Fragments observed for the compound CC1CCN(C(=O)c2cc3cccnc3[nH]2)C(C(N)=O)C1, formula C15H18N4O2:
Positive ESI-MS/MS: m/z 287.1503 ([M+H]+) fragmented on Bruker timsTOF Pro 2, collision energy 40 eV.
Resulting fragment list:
Product m/z	145.0403	117.0455	137.0237	98.0965	109.0285	81.0334	90.0345
int	1000	203	97	88	63	24	21
